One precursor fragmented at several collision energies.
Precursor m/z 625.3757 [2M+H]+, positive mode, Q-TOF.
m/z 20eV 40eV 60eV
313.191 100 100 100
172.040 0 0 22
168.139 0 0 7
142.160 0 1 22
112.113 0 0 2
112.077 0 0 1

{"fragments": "313.191 C19H25N2O2+; 172.040 C10H6NO2+; 142.160 C9H20N+", "formula": "C19H24N2O2", "smiles": "CCC1(CC)CCN(C(=O)c2c[nH]c(=O)c3ccccc23)CC1"}
